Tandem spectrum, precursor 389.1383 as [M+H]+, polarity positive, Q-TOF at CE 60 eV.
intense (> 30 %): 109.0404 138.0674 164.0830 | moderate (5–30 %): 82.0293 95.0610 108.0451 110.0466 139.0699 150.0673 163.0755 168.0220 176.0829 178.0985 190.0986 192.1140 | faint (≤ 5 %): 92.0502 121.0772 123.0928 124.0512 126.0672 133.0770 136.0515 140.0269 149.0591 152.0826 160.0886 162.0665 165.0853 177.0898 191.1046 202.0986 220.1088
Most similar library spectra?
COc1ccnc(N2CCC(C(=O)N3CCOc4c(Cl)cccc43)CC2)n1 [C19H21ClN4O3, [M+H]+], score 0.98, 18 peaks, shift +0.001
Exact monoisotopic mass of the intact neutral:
388.1302
What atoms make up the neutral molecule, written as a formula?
C19H21ClN4O3
Major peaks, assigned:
192.1140 C10H14N3O+, 168.0220 C8H7ClNO+, 152.0826 C7H10N3O+, 123.0928 C7H11N2+, 109.0404 C5H5N2O+, 108.0451 C6H6NO+, 95.0610 C5H7N2+, 82.0293 C4H4NO+
Proposed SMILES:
COc1ccnc(N2CCC(C(=O)N3CCOc4ccc(Cl)cc43)CC2)n1
